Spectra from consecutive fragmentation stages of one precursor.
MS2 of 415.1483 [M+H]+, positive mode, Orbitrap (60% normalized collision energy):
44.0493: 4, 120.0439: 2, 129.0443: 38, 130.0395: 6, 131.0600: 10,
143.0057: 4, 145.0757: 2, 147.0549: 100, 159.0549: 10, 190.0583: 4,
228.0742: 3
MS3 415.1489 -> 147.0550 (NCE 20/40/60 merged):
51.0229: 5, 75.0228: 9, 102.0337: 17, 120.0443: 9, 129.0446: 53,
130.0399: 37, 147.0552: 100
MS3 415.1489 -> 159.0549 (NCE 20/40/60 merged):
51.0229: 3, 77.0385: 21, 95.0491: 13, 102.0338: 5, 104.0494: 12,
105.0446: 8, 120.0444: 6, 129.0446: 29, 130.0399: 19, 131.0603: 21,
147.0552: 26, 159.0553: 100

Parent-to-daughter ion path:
C20H18F3N6O+ -(C11H11F3N4)-> C9H7N2O+
Best-fit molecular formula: C20H17F3N6O
Structure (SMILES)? O=C(c1cnc2ccccc2n1)N1CC2CN(c3nccc(C(F)(F)F)n3)CC2C1
